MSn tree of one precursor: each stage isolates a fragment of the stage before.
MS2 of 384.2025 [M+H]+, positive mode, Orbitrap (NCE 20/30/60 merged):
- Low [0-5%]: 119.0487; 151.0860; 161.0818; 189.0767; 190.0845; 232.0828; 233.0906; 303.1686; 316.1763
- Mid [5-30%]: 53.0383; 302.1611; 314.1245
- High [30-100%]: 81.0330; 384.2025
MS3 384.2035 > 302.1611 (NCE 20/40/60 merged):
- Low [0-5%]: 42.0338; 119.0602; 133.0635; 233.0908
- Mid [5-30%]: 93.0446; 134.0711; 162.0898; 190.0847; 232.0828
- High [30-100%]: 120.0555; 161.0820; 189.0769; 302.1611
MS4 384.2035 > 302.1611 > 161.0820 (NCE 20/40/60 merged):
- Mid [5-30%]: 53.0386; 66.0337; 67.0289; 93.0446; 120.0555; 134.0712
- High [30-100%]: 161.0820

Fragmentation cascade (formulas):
C20H26N5O3+ -(C5H6O)-> C15H20N5O2+
1. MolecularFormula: C20H25N5O3
2. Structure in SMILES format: Cc1c(C)n2c3c(=O)n(CCC(C)C)c(=O)n(C)c3nc2n1Cc1ccco1
3. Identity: 8-(furan-2-ylmethyl)-3-isopentyl-1,6,7-trimethyl-1H-imidazo[2,1-f]purine-2,4(3H,8H)-dione
